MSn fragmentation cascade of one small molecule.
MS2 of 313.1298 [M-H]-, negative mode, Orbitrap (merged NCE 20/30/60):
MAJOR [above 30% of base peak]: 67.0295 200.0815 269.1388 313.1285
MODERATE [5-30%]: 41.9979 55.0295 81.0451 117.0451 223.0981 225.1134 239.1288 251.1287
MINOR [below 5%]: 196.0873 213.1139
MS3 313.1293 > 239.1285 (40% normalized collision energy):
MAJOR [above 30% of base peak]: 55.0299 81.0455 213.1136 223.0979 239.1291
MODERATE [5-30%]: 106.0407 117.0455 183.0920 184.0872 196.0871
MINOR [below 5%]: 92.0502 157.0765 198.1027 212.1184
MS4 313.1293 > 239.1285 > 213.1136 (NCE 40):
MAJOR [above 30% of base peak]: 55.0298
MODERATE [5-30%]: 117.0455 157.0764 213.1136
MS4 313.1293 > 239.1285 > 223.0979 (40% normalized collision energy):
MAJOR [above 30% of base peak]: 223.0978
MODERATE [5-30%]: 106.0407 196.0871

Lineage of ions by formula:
C16H17N4O3- -(C2H2O3)-> C14H15N4- -(C2H2)-> C12H13N4-
C16H17N4O3- -(C2H2O3)-> C14H15N4- -(CH4)-> C13H11N4-
{"formula": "C16H18N4O3", "smiles": "Cc1cc(Nc2ccccc2C(=O)O)nc(N2CCOCC2)n1", "name": "2-((6-Methyl-2-morpholin-4-ylpyrimidin-4-yl)amino)benzoic acid"}
